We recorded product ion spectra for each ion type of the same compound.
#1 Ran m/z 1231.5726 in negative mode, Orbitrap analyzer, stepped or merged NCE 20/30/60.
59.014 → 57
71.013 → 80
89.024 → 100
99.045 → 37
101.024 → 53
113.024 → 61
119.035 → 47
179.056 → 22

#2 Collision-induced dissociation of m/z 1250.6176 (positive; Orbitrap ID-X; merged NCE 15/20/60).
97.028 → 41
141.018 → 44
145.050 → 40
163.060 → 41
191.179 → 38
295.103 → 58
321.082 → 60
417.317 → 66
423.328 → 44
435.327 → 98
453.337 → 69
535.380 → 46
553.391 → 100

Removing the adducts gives 1232.5799 from 1231.5726 as [M-H]-, 1232.5838 from 1250.6176 as [M+NH4]+.
Q: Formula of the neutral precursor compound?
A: C59H92O27
Q: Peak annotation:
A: from the [M+NH4]+ precursor, 553.391 C35H53O5+, 321.082 C12H17O10+, 295.103 C11H19O9+, 141.018 C6H5O4+, 97.028 C5H5O2+
Q: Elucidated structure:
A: CC=C(C)C(=O)OC1C(OC(C)=O)C2(CO)C(CC1(C)C)C1=CCC3C4(C)CCC(OC5OC(C(=O)O)C(O)C(OC6OCC(O)C(OC7OCC(O)C(O)C7O)C6O)C5OC5OC(CO)C(O)C(O)C5O)C(C)(C)C4CCC3(C)C1(C)C(O)C2O
